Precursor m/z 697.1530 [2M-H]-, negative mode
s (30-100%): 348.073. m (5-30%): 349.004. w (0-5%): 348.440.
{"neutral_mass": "349.0796", "formula": "C14H17F2NO5S", "precursor_ion": "C28H33F4N2O10S2-", "instrument": "Bruker timsTOF Pro 2", "collision_energy": "20 eV", "ccs": "243.0"}
